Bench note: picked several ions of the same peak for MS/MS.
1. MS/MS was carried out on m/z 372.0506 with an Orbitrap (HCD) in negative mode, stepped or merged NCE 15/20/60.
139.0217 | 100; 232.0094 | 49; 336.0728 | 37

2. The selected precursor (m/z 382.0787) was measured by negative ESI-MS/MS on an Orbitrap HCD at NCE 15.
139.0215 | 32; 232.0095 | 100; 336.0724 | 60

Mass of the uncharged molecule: 337.0812 from 372.0506 as [M+Cl]-; 337.0805 from 382.0787 as [M+HCOO]-.
Question: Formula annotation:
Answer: C16H19NO3S2
Question: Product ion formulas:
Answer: from the [M+Cl]- precursor, 336.0728 C16H18NO3S2-, 139.0217 C7H7OS-
Question: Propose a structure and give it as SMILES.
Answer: CC(=O)c1ccc(CCNS(=O)(=O)CCc2ccccc2)s1
